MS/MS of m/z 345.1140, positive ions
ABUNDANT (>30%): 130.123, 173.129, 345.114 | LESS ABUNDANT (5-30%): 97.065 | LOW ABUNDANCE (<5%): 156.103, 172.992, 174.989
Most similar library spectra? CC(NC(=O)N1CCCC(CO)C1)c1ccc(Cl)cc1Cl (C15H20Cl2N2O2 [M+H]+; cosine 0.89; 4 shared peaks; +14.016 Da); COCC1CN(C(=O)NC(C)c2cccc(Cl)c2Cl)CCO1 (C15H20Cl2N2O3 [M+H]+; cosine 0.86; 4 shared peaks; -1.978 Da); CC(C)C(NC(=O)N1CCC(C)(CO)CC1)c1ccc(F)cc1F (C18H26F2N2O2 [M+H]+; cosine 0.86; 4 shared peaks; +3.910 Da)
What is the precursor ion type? [M+H]+
Formula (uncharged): C16H22Cl2N2O2
Annotate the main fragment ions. 173.129 C8H17N2O2+; 172.992 C8H7Cl2+; 156.103 C8H14NO2+; 130.123 C7H16NO+; 97.065 C6H9O+
Can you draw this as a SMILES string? Clc1ccc(C(C)NC(=O)N(C)CC2CCCOC2)c(Cl)c1
Instrument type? Bruker timsTOF Pro 2
Which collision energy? 20 eV
CCS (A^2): 178.9
